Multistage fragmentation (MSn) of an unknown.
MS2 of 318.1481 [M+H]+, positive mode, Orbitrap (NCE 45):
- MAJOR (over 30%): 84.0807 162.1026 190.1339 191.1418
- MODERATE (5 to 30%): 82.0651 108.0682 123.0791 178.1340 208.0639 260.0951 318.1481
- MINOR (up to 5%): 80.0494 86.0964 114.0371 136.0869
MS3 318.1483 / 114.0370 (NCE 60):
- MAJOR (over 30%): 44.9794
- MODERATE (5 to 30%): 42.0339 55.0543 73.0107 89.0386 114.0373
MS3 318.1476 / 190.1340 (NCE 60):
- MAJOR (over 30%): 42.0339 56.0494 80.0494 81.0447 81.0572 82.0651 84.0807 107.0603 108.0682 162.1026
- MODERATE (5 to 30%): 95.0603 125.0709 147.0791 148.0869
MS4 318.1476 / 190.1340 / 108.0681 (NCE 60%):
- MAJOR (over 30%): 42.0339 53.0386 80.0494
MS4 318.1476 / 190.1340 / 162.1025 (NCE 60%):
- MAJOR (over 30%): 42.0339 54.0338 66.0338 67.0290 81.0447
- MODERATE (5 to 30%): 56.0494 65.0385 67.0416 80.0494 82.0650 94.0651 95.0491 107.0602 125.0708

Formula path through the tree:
C16H21ClN5+, minus C5H5ClN2 gives C11H16N3+, minus C5H8N gives C6H8N2+
C16H21ClN5+, minus C5H5ClN2 gives C11H16N3+, minus C2H4 gives C9H12N3+
Formula	C16H20ClN5
Smiles	C(Nc1ccc(Cl)cn1)c1cc(C)nc(N2CCCCC2)n1
